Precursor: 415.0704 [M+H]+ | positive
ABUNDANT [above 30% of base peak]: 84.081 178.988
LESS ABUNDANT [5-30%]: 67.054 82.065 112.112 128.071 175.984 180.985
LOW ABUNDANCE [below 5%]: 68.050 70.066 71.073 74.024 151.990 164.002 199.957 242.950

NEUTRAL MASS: 414.0628
FORMULA: C15H18ClF3N2O4S
FRAGMENTS: 178.988 C7H3ClF3+, 128.071 C6H10NO2+, 84.081 C5H10N+
GROUPS: sulfonamide, carbamate, benzene ring, piperidine, trifluoromethyl, aryl chloride
SMILES: c1cc(Cl)cc(C(F)(F)F)c1S(=O)(=O)NC1CCN(C(=O)OCC)CC1
NAME: ethyl 4-[4-chloro-2-(trifluoromethyl)benzenesulfonamido]piperidine-1-carboxylate
INSTRUMENT: Bruker timsTOF Pro 2
COLLISION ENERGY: 60 eV
CCS: 180.2
